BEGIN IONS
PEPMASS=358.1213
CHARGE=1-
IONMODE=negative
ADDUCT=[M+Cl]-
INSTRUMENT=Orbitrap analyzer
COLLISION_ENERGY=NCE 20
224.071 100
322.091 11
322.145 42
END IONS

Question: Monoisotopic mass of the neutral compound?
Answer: 323.1521
Question: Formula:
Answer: C20H21NO3
Question: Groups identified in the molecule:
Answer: lactone; amide; benzene ring
Question: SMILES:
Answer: O=C1CC(C(=O)Nc2cccc3ccccc23)C2(CCCCC2)O1
